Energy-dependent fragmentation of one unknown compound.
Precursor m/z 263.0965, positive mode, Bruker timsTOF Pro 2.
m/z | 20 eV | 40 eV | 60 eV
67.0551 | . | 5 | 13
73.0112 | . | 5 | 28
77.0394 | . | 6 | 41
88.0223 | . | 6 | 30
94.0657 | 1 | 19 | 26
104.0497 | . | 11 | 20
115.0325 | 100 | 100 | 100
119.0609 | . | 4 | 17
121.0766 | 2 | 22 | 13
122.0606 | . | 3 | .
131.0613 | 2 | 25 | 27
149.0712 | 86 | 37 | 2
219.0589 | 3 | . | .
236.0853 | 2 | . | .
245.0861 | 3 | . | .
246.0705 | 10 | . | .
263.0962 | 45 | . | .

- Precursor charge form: [M+H]+
- What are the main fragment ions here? 246.0705 C12H12N3OS+, 149.0712 C8H9N2O+, 131.0613 C8H7N2+, 121.0766 C7H9N2+, 119.0609 C7H7N2+, 115.0325 C4H7N2S+, 104.0497 C7H6N+
- Give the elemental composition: C12H14N4OS
- SMILES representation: Cc1csc(NC(=O)c2cncnc2C(C)C)n1
